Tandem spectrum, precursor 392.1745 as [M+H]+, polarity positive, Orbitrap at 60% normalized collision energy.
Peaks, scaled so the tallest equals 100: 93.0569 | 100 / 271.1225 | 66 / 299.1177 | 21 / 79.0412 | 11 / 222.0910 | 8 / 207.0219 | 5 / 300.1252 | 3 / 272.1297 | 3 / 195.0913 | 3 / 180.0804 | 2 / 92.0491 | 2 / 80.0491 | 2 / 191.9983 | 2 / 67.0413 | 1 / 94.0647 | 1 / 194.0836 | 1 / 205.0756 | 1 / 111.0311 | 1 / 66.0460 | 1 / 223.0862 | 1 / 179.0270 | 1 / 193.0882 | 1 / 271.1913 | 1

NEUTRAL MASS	391.1685
PRECURSOR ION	C26H22N3O+
FRAGMENTS	299.1177 C20H15N2O+; 271.1225 C19H15N2+; 93.0569 C6H7N+
FORMULA	C26H21N3O
RDBE	18
GROUPS	lactam; benzene ring; pyridine
NAME	Linopirdine
SMILES	O=C1N(c2ccccc2)c2ccccc2C1(Cc1ccncc1)Cc1ccncc1
